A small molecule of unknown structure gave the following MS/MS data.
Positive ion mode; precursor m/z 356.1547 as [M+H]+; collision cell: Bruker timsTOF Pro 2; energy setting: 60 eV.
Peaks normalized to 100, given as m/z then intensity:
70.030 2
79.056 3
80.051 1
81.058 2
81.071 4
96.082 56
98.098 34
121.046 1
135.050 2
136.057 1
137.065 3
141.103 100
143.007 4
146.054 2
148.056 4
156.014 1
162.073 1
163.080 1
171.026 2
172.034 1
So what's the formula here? C17H23ClFN3O2
Give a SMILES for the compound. C1CN(C(=O)NCC2CCCNC2)CC(c2ccc(F)c(Cl)c2)O1
What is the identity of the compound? 2-(3-chloro-4-fluorophenyl)-N-[(piperidin-3-yl)methyl]morpholine-4-carboxamide
